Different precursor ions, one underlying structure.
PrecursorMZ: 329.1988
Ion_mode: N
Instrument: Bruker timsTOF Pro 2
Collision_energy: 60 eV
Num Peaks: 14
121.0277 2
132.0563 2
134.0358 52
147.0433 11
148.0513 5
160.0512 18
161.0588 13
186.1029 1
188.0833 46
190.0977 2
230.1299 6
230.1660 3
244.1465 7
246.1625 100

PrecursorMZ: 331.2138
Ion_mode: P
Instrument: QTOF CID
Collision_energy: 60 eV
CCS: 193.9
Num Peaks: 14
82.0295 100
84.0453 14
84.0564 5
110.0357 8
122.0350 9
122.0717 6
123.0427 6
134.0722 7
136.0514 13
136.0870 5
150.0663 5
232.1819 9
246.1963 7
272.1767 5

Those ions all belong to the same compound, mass 330.2061 from 329.1988 as [M-H]-, 330.2065 from 331.2138 as [M+H]+.
Question: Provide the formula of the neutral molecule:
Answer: C18H26N4O2
Question: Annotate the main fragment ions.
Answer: from the [M+H]+ precursor, 232.1819 C14H22N3+, 136.0514 C6H6N3O+, 122.0350 C5H4N3O+, 84.0453 C4H6NO+, 82.0295 C4H4NO+
Question: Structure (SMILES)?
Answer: Cc1cc(C(=O)Nc2cc(C3CCC(C(C)(C)C)CC3)n[nH]2)on1
